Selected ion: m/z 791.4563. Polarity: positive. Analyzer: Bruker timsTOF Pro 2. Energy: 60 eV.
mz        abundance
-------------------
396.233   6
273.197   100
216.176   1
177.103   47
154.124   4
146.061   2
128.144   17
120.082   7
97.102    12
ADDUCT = [2M+H]+
FORMULA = C20H33N3O3S
FRAGMENTS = 273.197 C17H25N2O+, 177.103 C10H13N2O+, 154.124 C9H16NO+, 128.144 C8H18N+, 120.082 C8H10N+, 97.102 C7H13+
GROUPS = sulfonamide; urea; benzene ring
SMILES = CC1CCC(N(C)C(=O)NCc2ccc(CS(=O)(=O)NC(C)C)cc2)CC1
